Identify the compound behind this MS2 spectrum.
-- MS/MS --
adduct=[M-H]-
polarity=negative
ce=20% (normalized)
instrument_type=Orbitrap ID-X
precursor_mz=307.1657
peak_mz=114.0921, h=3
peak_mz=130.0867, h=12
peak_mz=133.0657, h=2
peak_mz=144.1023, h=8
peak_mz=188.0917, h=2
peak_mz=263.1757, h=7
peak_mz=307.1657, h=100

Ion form [M-H]-; neutral M computed as 307.1657 + 1.0073 = 308.1730.
Neutral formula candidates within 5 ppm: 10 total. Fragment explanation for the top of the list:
C11H25ClN6O2 +0.7 ppm, 88%
C10H25N6O3P +1.3 ppm, 94%
C16H24N2O4 -2.0 ppm, 100%
C9H24N8O2S -4.3 ppm, 88%
Most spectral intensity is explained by C16H24N2O4; it sits at -2.0 ppm with RDBE 6.
My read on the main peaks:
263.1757 C15H23N2O2-, loss of carbon dioxide (CO2)
144.1023 C7H14NO2-, loss of C9H9NO2
130.0867 C6H12NO2-, loss of C10H11NO2
Fragment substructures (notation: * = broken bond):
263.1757 *C(CC(C)C)NC(=O)C(O)C(N)Cc1ccccc1
144.1023 *C(CC(C)C)NC(=O)C(*)O
130.0867 *NC(CC(C)C)C(=O)O
The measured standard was Bestatin (C16H24N2O4), SMILES CC(C)CC(NC(=O)C(O)C(N)Cc1ccccc1)C(=O)O.
